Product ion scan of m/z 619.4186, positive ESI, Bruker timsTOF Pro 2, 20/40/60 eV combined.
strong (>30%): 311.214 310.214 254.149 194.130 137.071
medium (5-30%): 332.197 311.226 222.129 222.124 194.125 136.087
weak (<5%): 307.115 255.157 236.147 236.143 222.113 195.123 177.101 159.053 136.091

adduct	[2M+H]+
formula	C16H27N3O3
fragments	310.214 C16H28N3O3+, 254.149 C12H20N3O3+, 194.130 C10H16N3O+
rdbe	5
groups	ester; amide; methoxy; pyrazole
smiles	COC(=O)C(C)(C)NC(=O)c1cc(C(C)C)n(C(C)(C)C)n1
